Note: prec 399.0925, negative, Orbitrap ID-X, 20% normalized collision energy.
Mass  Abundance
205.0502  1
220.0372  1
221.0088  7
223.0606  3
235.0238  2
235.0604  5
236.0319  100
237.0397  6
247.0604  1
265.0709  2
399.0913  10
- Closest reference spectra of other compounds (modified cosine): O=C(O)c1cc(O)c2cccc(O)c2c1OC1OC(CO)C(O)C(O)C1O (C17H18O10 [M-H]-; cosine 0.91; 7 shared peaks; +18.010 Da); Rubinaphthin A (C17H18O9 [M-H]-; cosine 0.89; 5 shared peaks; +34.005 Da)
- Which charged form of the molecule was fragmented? [M-H]-
- Possible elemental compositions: C22H13F5N2 (-0.3 ppm), C16H21ClF4N2OS (-0.4 ppm), C17H20O11 (-2.0 ppm), C13H22ClF5N2O2S (-3.2 ppm); 101 CHNOPSFCl formulas within 5 ppm
- Predicted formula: C17H20O11
- Ion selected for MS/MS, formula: C17H19O11-
- 2D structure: COc1c(OC2OC(CO)C(O)C(O)C2O)c(OC)c2oc(=O)ccc2c1O
- Library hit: 5-Hydroxyisofraxidin 7-beta-D-Glucoside
